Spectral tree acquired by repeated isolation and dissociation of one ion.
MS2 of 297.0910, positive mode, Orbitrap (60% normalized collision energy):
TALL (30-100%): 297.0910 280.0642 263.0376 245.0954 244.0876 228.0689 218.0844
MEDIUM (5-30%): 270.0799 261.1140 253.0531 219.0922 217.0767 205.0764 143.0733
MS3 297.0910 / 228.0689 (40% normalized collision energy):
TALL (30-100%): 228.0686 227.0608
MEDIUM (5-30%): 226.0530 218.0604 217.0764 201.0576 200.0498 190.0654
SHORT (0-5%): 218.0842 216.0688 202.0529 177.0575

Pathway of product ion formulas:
C16H14ClN4+, minus ClH6N2 gives C16H8N2+
1. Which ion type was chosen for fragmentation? [M+H]+
2. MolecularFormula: C16H13ClN4
3. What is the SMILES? Nc1ccc(-c2cnc(N)c(-c3ccc(Cl)cc3)c2)cn1
